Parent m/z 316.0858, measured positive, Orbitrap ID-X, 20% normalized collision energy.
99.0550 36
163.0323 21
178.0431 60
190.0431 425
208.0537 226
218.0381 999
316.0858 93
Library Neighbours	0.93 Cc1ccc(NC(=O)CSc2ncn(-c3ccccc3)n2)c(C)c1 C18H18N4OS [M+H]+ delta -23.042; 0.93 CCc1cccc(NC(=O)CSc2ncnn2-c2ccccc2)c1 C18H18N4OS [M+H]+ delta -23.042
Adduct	[M+H]+
Neutral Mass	315.0790
Formula	C14H13N5O2S
Name	N-(5-methyl-3-isoxazolyl)-2-[(1-phenyl-1H-1,2,4-triazol-5-yl)sulfanyl]acetamide
Smiles	Cc1cc(NC(=O)CSc2ncnn2-c2ccccc2)no1
